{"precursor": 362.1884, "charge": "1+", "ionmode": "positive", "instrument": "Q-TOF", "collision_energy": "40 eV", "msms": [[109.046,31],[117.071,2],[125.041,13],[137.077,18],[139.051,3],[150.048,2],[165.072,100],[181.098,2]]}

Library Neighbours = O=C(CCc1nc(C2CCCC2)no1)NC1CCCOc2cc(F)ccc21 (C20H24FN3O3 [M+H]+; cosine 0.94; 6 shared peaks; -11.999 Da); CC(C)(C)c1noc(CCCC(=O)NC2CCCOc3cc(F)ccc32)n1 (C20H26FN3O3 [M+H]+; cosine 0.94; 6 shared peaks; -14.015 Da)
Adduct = [M+H]+
Candidate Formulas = C18H29ClFNO3 (-2.4 ppm), C19H24FN3O3 (+2.6 ppm), C17H21F2N7 (-4.2 ppm), C14H25ClFN7O (+5.0 ppm), C19H27ClF3N (+7.5 ppm); 58 CHNOPSFCl formulas within 10 ppm
Formula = C19H24FN3O3
Diagnostic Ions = 109.046 = fluorobenzyl
Rdbe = 9
Smiles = CCCc1noc(CCCC(=O)NC2CCCOc3cc(F)ccc32)n1
Name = N-(8-fluoro-2,3,4,5-tetrahydro-1-benzoxepin-5-yl)-4-(3-propyl-1,2,4-oxadiazol-5-yl)butanamide
